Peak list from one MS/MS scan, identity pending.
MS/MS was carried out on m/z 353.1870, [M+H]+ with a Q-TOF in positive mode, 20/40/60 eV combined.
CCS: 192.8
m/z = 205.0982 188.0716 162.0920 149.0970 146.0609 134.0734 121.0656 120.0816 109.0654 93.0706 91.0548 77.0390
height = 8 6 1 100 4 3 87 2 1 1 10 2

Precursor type [M+H]+; M(neutral) = 353.1870 - 1.0073 = 352.1797 Da.
Of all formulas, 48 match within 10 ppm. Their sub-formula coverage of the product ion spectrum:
C18H25FN2O4 -0.3 ppm, 100%
C21H24N2O3 +2.9 ppm, 100%
C15H25N6O2P +5.9 ppm, 100%
C18H28N2O3S -6.6 ppm, 100%
Result: C21H24N2O3 (+2.9 ppm, RDBE 11). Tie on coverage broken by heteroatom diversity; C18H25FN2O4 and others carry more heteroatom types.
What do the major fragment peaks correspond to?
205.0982 C11H13N2O2+, loss of C10H12O
188.0716 C11H10NO2+, loss of C10H15NO
149.0970 C10H13O+, loss of C11H12N2O2
121.0656 C8H9O+, loss of C13H16N2O2
91.0548 C7H7+, loss of C14H18N2O3; benzyl/tropylium
Match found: C21H24N2O3 / CCC(NC(=O)c1ccc2c(c1)CCN2C(C)=O)c1ccc(OC)cc1
